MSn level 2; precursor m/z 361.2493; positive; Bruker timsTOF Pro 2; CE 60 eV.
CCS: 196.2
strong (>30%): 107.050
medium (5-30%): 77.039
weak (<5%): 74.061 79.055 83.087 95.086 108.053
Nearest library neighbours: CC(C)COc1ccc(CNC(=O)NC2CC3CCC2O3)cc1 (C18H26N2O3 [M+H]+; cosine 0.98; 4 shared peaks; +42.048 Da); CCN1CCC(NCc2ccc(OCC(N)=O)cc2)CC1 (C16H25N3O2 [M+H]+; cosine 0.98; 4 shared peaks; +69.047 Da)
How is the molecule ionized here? [M+H]+
Which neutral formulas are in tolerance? C21H32N2O3 (+2.0 ppm), C15H33N6O2P (+4.9 ppm), C21H32F4 (-5.5 ppm), C16H30F2N6O (-8.0 ppm), C18H34ClFN4 (-9.9 ppm); 21 CHNOPSFCl formulas within 10 ppm
What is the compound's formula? C21H32N2O3
Assign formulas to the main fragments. 107.050 C7H7O+; 79.055 C6H7+; 77.039 C6H5+
What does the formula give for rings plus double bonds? 7
Annotation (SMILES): C1CC(NC(=O)NCc2ccc(OC3CCCCC3)cc2)CC(C)(C)O1
